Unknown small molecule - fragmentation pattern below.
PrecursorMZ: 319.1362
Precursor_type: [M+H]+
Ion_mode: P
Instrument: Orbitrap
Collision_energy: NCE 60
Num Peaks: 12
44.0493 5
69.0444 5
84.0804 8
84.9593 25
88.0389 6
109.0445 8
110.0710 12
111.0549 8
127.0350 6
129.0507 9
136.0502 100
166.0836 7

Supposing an [M+H]+ ion, M works out to 319.1362 - 1.0073 = 318.1289 Da.
Mass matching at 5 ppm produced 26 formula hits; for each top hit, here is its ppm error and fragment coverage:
C16H16F2N4O -0.9 ppm, 81%
C11H22N6OS2 -2.3 ppm, 76%
C13H17F3N4O2 -4.5 ppm, 87%
C11H19FN6O2S +4.7 ppm, 77%
Peak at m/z 166.0836: consistent with C7H11F3N+ from C13H17F3N4O2, impossible for C16H16F2N4O.
We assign C13H17F3N4O2, which fits the MS/MS peaks best (-4.5 ppm; RDBE = 6).
Diagnostic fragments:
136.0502 C6H6N3O+, loss of C7H12F3NO
129.0507 C7H7F2+, loss of C6H11FN4O2
111.0549 C5H7N2O+, loss of C8H11F3N2O
110.0710 C5H8N3+, loss of C8H10F3NO2
84.0804 C5H10N+, loss of C8H8F3N3O2
Pretty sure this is Cc1nccc(NC(=O)N2CCCC(O)(C(F)(F)F)CC2)n1 - formula checks out as C13H17F3N4O2.
